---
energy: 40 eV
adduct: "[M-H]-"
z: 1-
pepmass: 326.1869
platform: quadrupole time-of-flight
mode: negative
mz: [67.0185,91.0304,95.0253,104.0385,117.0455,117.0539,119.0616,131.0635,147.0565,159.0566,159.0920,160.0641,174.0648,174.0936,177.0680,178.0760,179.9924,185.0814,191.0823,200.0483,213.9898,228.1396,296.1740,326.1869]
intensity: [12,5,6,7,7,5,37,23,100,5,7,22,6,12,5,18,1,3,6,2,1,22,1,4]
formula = C19H25N3O2
smiles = Cc1ccc(CN(C)C(=O)C2CCCOC2c2ncc[nH]2)cc1C
